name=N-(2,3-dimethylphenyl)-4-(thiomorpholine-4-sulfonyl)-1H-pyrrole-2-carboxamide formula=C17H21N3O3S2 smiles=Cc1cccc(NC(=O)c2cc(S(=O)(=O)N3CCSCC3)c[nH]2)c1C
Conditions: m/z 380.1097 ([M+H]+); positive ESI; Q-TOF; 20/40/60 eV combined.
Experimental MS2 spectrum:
+++ [over 30%]: 121.089	166.000	277.065	380.110 | ++ [5 to 30%]: 102.038	104.053	106.066	107.073	120.081	197.108	198.079	213.103	233.042	259.021 | + [up to 5%]: 158.096	186.093
Collision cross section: 198.9
